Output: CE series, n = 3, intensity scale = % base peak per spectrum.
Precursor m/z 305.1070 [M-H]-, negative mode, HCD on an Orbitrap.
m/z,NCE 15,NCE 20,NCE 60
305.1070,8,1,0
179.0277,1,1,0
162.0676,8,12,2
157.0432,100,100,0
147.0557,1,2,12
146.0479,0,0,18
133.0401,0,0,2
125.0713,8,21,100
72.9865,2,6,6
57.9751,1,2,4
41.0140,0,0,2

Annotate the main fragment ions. 162.0676 C8H8N3O-; 157.0432 C6H9N2OS-; 147.0557 C8H7N2O-; 146.0479 C8H6N2O-. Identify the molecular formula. C14H18N4O2S. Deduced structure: Cc1cc(C)n(NC(=S)NC(=O)CC(C)C)c(=O)c1C#N.
